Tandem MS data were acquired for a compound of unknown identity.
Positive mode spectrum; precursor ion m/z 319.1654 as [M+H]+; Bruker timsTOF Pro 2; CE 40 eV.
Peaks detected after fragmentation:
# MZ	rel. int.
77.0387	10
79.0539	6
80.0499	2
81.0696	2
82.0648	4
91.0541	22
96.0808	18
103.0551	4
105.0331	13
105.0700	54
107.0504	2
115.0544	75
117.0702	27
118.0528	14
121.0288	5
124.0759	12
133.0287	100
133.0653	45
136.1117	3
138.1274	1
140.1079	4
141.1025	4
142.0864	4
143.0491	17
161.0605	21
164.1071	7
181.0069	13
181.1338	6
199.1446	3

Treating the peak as [M+H]+ leaves a neutral of 319.1654 - 1.0073 = 318.1581 Da.
There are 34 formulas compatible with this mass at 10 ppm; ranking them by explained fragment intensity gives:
C17H22N2O4 +0.5 ppm, 97%
C13H18N8O2 +9.0 ppm, 97%
C17H23ClN4 -9.4 ppm, 86%
Peak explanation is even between C17H22N2O4 and C13H18N8O2. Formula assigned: C17H22N2O4 (+0.5 ppm, RDBE 8).
Which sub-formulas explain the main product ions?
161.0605 C10H9O2+, loss of C7H14N2O2
133.0653 C9H9O+, loss of C8H14N2O3
133.0287 C8H5O2+, loss of C9H18N2O2
117.0702 C9H9+, loss of C8H14N2O4
115.0544 C9H7+, loss of C8H16N2O4
105.0700 C8H9+, loss of C9H14N2O4
91.0541 C7H7+, loss of C10H16N2O4
Observed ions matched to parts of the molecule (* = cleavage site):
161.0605 *C(=O)c1ccccc1OC1CC1
133.0653 *c1ccccc1OC1CC1
Conclusion: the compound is NC(=O)CC1(O)CCCN(C(=O)c2ccccc2OC2CC2)C1, formula C17H22N2O4.
